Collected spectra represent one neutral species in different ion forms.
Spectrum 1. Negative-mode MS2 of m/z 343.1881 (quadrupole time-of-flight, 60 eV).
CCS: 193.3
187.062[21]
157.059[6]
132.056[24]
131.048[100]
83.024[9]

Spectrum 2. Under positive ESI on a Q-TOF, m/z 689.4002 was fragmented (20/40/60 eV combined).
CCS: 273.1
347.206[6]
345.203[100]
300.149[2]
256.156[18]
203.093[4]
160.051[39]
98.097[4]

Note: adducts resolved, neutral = 344.1954 from 343.1881 as [M-H]-; 344.1965 from 689.4002 as [2M+H]+.
1. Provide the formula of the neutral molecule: C17H24N6O2
2. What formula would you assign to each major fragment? from the [M-H]- precursor, 187.062 C9H7N4O-; 132.056 C7H6N3-; 83.024 C3H3N2O-
3. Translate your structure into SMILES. Cc1[nH]nc2ncc(C(=O)N3CCN(C(=O)N(C)C)CC3(C)C)cc12
